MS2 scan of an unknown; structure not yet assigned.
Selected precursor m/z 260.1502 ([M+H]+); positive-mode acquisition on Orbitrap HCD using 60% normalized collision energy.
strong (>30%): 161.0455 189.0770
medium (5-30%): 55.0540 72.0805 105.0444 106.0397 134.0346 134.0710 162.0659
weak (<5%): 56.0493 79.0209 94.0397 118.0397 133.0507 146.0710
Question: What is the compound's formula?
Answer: C13H17N5O
Question: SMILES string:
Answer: CCn1cc(-c2[nH]ncc2C(=O)N2CCCC2)cn1
